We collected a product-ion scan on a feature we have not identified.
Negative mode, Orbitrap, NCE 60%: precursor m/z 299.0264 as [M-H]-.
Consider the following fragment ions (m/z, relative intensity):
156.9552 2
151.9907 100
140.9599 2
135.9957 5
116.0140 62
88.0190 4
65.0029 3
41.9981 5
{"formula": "C12H13ClN2O3S", "smiles": "CC(C)(C)C(=O)NS(=O)(=O)c1ccc(C#N)c(Cl)c1"}
